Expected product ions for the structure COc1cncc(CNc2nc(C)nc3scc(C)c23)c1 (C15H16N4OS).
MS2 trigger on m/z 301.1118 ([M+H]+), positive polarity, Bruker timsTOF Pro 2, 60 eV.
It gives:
78.035: 45 C5H4N+; 79.043: 52 C5H5N+; 80.027: 26; 92.051: 46 C6H6N+; 106.030: 26 C6H4NO+; 107.037: 47; 122.061: 100 C7H8NO+; 138.025: 46.
CCS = 173.9
